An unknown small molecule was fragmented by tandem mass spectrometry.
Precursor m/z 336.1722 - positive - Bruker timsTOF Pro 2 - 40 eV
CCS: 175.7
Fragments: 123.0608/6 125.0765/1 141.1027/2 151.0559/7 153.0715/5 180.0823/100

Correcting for [M+H]+, the parent compound comes out at 336.1722 - 1.0073 = 335.1649 Da.
formula_candidates=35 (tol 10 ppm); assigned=C17H22FN3O3; error=+1.2 ppm; rdbe=8
Taking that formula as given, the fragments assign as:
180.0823 C10H11FNO+, loss of C7H12N2O2
153.0715 C9H10FO+, loss of C8H13N3O2
151.0559 C9H8FO+, loss of C8H15N3O2
123.0608 C8H8F+, loss of C9H15N3O3
Annotated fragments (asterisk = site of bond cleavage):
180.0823 *CN1CCOc2cccc(F)c2C1
153.0715 *CCOc1cccc(F)c1C*
151.0559 *CCOc1cccc(F)c1C*
The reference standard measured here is 1-[2-(6-fluoro-2,3,4,5-tetrahydro-1,4-benzoxazepin-4-yl)acetyl]piperidine-3-carboxamide, C17H22FN3O3, NC(=O)C1CCCN(C(=O)CN2CCOc3cccc(F)c3C2)C1.
